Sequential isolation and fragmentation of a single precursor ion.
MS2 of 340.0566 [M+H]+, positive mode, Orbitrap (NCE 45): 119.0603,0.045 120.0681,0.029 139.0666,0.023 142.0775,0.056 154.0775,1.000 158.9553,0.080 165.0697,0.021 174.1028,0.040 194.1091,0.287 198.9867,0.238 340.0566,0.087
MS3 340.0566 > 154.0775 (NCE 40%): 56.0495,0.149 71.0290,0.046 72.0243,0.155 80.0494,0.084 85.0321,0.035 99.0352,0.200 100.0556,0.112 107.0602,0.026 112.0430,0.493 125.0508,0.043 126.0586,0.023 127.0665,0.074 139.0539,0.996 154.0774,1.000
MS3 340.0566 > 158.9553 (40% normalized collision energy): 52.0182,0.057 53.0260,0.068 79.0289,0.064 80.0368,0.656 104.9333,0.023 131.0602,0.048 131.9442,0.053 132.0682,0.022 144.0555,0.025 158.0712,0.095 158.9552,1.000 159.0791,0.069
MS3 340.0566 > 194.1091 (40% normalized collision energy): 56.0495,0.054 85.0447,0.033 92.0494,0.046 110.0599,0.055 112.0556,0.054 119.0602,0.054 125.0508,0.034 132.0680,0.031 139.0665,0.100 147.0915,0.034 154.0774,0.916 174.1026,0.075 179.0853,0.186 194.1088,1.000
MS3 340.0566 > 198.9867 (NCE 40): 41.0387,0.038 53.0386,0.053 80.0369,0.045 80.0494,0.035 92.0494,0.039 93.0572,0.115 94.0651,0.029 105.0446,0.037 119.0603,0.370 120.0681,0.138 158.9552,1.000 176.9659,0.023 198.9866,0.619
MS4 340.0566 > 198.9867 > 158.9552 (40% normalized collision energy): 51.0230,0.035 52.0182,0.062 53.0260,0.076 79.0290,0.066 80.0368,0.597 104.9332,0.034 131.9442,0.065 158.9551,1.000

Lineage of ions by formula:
C13H16BrFN5+ -(C6H7BrN2)-> C7H9FN3+
C13H16BrFN5+ -(C9H12FN3)-> C4H4BrN2+
C13H16BrFN5+ -(C3H3BrN2)-> C10H13FN3+
C13H16BrFN5+ -(C6H8FN3)-> C7H8BrN2+ -(C3H4)-> C4H4BrN2+
- Elemental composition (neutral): C13H15BrFN5
- Deduced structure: CCc1ncnc(N2CC(Cn3cc(Br)cn3)C2)c1F
